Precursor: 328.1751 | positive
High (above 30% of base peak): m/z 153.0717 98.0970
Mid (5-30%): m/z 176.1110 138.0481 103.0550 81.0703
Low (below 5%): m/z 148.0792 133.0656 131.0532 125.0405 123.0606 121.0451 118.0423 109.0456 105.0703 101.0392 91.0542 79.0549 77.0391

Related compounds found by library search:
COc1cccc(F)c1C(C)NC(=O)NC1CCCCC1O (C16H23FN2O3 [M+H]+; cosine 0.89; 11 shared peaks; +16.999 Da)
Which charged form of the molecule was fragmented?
[M+H]+
Candidate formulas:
C14H27F2NO3S (-0.5 ppm), C17H26FNO2S (+3.0 ppm), C17H23F2NO3 (+9.9 ppm); 27 CHNOPSFCl formulas within 10 ppm
Formula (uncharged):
C17H26FNO2S
Which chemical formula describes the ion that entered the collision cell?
C17H27FNO2S+
Product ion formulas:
176.1110 C8H18NOS+, 153.0717 C9H10FO+, 138.0481 C8H7FO+, 98.0970 C6H12N+, 81.0703 C6H9+
Give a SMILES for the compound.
CCS(=O)C1CCCCC1NC(C)c1ccc(F)c(OC)c1
Instrument:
Bruker timsTOF Pro 2
Energy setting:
40 eV
CCS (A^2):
172.6
